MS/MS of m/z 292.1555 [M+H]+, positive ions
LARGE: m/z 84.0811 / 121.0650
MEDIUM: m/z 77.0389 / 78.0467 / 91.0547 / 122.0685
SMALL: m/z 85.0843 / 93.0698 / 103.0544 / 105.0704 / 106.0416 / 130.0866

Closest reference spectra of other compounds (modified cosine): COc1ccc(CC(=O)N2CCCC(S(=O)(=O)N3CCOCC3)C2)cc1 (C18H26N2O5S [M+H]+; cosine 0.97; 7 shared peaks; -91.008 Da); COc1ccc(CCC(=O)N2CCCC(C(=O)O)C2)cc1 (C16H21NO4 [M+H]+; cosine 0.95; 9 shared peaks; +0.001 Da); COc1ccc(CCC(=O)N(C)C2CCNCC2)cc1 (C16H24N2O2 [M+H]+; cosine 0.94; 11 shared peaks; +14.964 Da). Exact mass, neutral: 291.1471. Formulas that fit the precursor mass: C14H26FNS2 (-2.9 ppm), C16H21NO4 (+4.0 ppm), C11H19F2N5O2 (-8.4 ppm), C17H22FNS (+8.7 ppm); 17 CHNOPSFCl formulas within 10 ppm. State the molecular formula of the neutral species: C16H21NO4. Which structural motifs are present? carboxylic acid; amide; methoxy; benzene ring; piperidine. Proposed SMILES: COc1ccc(CCC(=O)N2CCCCC2C(=O)O)cc1. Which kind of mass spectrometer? Bruker timsTOF Pro 2. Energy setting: 60 eV.
